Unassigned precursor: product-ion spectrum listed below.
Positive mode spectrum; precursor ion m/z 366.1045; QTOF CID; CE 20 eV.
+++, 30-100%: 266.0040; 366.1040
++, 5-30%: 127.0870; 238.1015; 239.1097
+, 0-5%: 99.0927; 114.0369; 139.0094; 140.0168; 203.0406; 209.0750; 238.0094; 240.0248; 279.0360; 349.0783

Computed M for [M+H]+: 366.1045 - 1.0073 = 365.0972
Of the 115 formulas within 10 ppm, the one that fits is C17H20ClN3O2S (+2.0 ppm, RDBE 9).
Fragment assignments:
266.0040 C12H9ClNO2S+, loss of C5H12N2
240.0248 C11H11ClNOS+, loss of C6H10N2O
238.1015 C11H16N3OS+, loss of C6H5ClO
127.0870 C6H11N2O+, loss of C11H10ClNOS
Explained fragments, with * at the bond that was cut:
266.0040 *C(=O)c1sc(COc2ccc(Cl)cc2)nc1C
240.0248 *c1sc(COc2ccc(Cl)cc2)nc1C
238.1015 *Cc1nc(C)c(C(=O)N2CCC(CN)C2)s1
127.0870 *C(=O)N1CCC(CN)C1
The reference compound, Cc1nc(COc2ccc(Cl)cc2)sc1C(=O)N1CCC(CN)C1, has the formula C17H20ClN3O2S.
